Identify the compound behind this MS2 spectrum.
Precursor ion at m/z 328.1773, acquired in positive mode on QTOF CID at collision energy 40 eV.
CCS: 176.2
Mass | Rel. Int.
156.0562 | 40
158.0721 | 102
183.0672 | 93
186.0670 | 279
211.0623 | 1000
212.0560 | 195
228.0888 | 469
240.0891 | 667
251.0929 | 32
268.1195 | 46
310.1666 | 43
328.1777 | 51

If [M+H]+ is correct, the neutral compound is 328.1773 - 1.0073 = 327.1700 Da.
Q: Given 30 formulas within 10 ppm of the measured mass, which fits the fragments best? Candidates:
C17H21N5O2 +1.5 ppm, 99%
C9H25N7O4S +3.5 ppm, 95%
C14H27F2NO3S +6.3 ppm, 86%
C15H20F3N5 +9.0 ppm, 94%
On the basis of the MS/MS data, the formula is C17H21N5O2 (+1.5 ppm; 10 rings and double bonds).
Fragment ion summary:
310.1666 C17H20N5O+, loss of water (H2O)
268.1195 C14H14N5O+, loss of C3H8O
251.0929 C14H11N4O+, loss of C3H11NO
240.0891 C12H10N5O+, loss of C5H12O
228.0888 C11H10N5O+, loss of C6H12O
211.0623 C11H7N4O+, loss of C6H15NO
183.0672 C10H7N4+, loss of C7H15NO2
Interpreted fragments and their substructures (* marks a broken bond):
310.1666 *CC(CNc1nc2c(cnn2-c2ccccc2)c(=O)[nH]1)C(C)C
268.1195 *CC(*)CNc1nc2c(cnn2-c2ccccc2)c(=O)[nH]1
240.0891 *CNc1nc2c(cnn2-c2ccccc2)c(=O)[nH]1
228.0888 *Nc1nc2c(cnn2-c2ccccc2)c(=O)[nH]1
Taken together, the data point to c1(=O)[nH]c(NCC(CO)C(C)C)nc2c1cnn2-c1ccccc1 (C17H21N5O2).
Other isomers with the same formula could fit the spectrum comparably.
